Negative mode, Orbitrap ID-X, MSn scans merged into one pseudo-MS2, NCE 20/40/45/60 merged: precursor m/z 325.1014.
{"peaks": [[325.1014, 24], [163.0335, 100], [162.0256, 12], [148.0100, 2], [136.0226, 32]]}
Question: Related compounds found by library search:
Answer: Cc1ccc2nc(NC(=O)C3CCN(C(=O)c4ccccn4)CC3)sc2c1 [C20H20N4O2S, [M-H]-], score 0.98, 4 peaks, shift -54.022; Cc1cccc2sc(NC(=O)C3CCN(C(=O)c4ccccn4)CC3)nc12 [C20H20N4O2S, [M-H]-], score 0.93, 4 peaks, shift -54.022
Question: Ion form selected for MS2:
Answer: [M-H]-
Question: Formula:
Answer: C18H18N2O2S
Question: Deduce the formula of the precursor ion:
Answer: C18H17N2O2S-
Question: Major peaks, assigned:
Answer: 163.0335 C8H7N2S-, 162.0256 C8H6N2S-, 136.0226 C7H6NS-
Question: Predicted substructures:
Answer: amide; methoxy; benzene ring; thiazole
Question: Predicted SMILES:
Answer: COc1ccc(CCC(=O)Nc2nc3ccc(C)cc3s2)cc1
